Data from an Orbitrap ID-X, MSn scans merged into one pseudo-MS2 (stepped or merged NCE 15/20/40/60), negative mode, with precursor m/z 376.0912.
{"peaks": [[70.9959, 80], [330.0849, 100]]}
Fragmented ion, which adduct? [M+HCOO]-
So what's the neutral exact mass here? 331.0925
What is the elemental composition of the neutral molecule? C15H17N5S2
Q: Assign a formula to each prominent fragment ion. 330.0849 C15H16N5S2-
Propose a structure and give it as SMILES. Cc1nnsc1CNc1ncnc2sc3c(c12)CCC(C)C3
